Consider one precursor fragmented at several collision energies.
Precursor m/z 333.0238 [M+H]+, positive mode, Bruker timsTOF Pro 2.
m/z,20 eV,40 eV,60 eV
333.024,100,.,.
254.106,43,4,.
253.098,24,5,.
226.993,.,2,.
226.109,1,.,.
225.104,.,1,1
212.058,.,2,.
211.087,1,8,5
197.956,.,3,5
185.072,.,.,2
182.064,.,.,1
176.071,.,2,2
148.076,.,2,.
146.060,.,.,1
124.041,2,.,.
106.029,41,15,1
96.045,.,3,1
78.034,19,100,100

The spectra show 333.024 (C15H14BrN2O2+) as the strongest signal at low energy, with 78.034 (C5H4N+) taking its place at high energy.
Q: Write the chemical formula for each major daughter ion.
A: 254.106 C15H14N2O2+; 253.098 C15H13N2O2+; 106.029 C6H4NO+; 78.034 C5H4N+
Q: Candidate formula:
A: C15H13BrN2O2
Q: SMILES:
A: c1(Br)ccc2c(c1)N(C(=O)c1ccccn1)CC(C)O2
